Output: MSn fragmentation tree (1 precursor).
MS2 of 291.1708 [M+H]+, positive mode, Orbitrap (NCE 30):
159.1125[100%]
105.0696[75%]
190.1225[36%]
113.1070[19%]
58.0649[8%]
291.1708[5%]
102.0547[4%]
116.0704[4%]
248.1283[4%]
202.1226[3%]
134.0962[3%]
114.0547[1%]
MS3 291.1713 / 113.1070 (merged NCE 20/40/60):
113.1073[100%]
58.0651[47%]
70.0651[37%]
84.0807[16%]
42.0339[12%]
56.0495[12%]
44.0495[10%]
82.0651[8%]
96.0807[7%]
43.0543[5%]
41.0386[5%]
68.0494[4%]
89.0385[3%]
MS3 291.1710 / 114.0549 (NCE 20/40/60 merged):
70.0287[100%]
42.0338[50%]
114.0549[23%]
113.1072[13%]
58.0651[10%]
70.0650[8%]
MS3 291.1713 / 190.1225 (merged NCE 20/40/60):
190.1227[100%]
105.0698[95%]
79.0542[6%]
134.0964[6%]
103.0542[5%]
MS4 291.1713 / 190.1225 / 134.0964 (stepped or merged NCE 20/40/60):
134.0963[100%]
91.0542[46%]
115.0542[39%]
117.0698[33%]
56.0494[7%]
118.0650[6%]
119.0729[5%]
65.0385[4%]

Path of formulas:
C16H23N2O3+, minus C10H10O3 gives C6H13N2+
C16H23N2O3+, minus C11H15NO gives C5H8NO2+
C16H23N2O3+, minus C4H7NO2 gives C12H16NO+, minus C3H4O gives C9H12N+
Formula: C16H22N2O3
Smiles: CC(C(=O)N1CCCN(CC(=O)O)CC1)c1ccccc1
